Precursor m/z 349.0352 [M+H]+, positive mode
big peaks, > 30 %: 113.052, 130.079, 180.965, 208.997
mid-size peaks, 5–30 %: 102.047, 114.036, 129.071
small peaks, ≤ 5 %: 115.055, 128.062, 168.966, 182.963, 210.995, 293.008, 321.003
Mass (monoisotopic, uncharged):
348.0274
Give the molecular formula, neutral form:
C16H14BrFN2O
Assign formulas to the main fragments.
113.052 C5H6FN2+
m/z 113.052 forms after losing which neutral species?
C11H9BrO
Enter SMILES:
O=C(Nc1ccncc1F)C1(c2ccc(Br)cc2)CCC1
Instrument:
Bruker timsTOF Pro 2
Collision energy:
40 eV
Collision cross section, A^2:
175.7
